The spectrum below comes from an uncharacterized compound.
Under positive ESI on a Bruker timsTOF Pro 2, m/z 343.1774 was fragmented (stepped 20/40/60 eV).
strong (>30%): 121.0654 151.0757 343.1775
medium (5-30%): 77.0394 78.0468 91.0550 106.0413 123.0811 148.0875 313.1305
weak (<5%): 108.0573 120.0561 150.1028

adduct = [M+H]+
neutral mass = 342.1692
formula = C18H22N4O3
groups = amide, methoxy, aniline nitrogen, benzene ring, pyrrolidine, pyrimidine
smiles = COc1ccc(OC)c(CNC(=O)c2ccnc(N3CCCC3)n2)c1
